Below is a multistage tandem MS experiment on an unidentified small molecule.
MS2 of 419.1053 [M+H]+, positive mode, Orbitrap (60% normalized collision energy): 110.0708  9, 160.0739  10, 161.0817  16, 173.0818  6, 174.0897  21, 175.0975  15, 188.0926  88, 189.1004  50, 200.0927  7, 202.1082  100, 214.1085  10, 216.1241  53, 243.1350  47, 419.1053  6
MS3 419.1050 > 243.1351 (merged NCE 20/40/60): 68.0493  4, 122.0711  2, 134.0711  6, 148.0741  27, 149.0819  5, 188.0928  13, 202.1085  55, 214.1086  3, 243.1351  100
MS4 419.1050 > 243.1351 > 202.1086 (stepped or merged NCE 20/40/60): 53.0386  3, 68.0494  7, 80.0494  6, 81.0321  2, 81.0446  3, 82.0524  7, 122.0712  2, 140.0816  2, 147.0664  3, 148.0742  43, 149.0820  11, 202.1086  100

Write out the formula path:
C18H20ClN6O2S+ -(C6H5ClO2S)-> C12H15N6+ -(C2H3N)-> C10H12N5+
Formula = C18H19ClN6O2S
Smiles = c1(Cl)cccc(S(=O)(=O)N2CCN(c3cnn4c(C5CC5)nnc4c3)CC2)c1
Name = 1-(3-CHLOROBENZENESULFONYL)-4-{3-CYCLOPROPYL-[1,2,4]TRIAZOLO[4,3-B]PYRIDAZIN-7-YL}PIPERAZINE
